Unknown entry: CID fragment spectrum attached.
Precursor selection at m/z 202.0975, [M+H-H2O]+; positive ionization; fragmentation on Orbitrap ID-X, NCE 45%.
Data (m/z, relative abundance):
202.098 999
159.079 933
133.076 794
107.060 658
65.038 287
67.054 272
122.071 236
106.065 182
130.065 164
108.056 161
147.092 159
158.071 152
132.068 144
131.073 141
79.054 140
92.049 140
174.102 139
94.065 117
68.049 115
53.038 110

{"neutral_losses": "CO (carbon monoxide) to 174.102", "formula": "C11H13N3O2", "smiles": "Cc1cc(C(=O)O)c(C)n1-c1ccn(C)n1"}
